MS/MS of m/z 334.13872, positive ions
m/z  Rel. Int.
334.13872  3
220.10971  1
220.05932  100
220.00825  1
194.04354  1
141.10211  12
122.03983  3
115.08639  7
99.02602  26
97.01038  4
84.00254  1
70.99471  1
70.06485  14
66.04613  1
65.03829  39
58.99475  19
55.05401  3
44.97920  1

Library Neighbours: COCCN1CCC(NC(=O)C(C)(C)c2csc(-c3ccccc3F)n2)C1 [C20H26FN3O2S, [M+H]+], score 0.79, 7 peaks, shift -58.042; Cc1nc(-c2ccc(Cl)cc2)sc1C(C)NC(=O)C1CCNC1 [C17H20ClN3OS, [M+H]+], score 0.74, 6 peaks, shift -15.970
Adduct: [M+H]+
Neutral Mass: 333.1311
Formula: C17H20FN3OS
Diagnostic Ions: 70.06485 = pyrrolinium (proline/pyrrolidine immonium)
Rdbe: 9
Smiles: Cc1nc(-c2ccc(F)cc2)sc1C(C)NC(=O)C1CCCN1
Instrument: Orbitrap ID-X
Collision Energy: NCE 15/20/60 merged
